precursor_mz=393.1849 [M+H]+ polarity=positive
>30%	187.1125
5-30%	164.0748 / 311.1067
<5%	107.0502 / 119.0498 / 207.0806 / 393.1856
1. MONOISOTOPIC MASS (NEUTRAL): 392.1770
2. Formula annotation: C20H28N2O4S
3. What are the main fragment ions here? 311.1067 C14H19N2O4S+, 187.1125 C13H15O+, 164.0748 C6H14NO2S+
4. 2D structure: CC1CCS(=O)(=O)CCN1C(=O)NC1CC2(CCCC2)Oc2ccccc21
5. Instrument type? Bruker timsTOF Pro 2
6. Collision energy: 20 eV
7. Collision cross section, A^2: 191.9
